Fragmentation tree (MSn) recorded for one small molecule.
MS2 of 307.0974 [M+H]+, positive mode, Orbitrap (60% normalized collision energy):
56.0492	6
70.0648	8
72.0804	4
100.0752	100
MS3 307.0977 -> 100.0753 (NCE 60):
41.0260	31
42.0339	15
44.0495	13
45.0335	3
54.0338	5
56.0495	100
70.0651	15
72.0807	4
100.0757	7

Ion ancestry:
C12H15N6O2S+ -(C7H5N5OS)-> C5H10NO+
Elemental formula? C12H14N6O2S. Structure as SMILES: Cc1cc(-c2nn3c(CN4CCOCC4)nnc3s2)no1.
